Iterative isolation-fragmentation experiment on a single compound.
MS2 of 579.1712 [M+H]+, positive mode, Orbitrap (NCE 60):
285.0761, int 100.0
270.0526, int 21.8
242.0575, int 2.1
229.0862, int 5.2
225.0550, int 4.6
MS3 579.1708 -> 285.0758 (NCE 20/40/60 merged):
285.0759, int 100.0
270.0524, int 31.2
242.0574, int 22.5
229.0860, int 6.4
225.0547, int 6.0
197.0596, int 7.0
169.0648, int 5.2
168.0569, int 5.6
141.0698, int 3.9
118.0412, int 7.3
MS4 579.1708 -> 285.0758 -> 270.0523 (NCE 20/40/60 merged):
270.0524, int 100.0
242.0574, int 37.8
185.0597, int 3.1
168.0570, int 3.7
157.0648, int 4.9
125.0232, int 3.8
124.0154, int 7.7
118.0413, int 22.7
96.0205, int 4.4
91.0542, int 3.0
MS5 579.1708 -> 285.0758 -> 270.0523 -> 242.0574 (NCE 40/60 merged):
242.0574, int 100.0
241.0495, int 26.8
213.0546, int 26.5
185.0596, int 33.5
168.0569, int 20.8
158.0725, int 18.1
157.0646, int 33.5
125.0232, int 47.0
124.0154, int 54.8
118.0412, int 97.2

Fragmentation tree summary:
C27H31O14+ -(C11H18O9)-> C16H13O5+ -(CH3)-> C15H10O5+ -(CO)-> C14H10O4+
FORMULA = C27H30O14
SMILES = COc1cc2c(=O)c(-c3ccc(O)cc3)coc2cc1OC1OC(COC2OCC(O)C(O)C2O)C(O)C(O)C1O
NAME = 6''-O-xylosyl-glycitin
